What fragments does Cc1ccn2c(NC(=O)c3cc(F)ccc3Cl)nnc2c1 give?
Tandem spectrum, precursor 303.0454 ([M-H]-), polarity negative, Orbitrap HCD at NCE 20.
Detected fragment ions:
>30% | 173.0471 [C8H5N4O-]	303.0454 [C14H9ClFN4O-]
5-30% | 128.9916 [C6H3ClF-]
